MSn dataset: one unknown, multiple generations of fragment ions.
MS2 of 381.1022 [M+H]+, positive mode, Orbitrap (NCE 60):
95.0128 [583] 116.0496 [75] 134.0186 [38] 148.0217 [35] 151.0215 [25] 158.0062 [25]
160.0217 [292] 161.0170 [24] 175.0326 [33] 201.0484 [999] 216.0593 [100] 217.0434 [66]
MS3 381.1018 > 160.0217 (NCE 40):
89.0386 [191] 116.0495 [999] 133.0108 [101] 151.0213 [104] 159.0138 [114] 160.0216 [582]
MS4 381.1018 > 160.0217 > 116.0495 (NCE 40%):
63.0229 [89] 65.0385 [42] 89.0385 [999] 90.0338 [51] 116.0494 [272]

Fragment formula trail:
C19H17N4O3S+ -(C10H11N3O3)-> C9H6NS+ -(CS)-> C8H6N+
{"formula": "C19H16N4O3S", "name": "N-(1-{3-[4-(2-METHYL-1,3-THIAZOL-4-YL)PHENYL]-1,2,4-OXADIAZOL-5-YL}ETHYL)FURAN-2-CARBOXAMIDE", "smiles": "Cc1nc(-c2ccc(-c3noc(C(C)NC(=O)c4ccco4)n3)cc2)cs1"}
